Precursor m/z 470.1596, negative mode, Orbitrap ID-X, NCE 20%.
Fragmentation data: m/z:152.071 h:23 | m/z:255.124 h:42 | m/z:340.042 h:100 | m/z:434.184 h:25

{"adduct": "[M+Cl]-", "neutral_mass": "435.1907", "formula": "C23H25N5O4", "fragments": "434.184 C23H24N5O4-", "groups": "methoxy, urea, benzene ring, morpholine", "smiles": "COc1cc(NC(=O)Nc2cccc(-c3ccc(N4CCOCC4)nn3)c2)cc(OC)c1", "name": "3-(3,5-DIMETHOXYPHENYL)-1-{3-[6-(MORPHOLIN-4-YL)PYRIDAZIN-3-YL]PHENYL}UREA"}
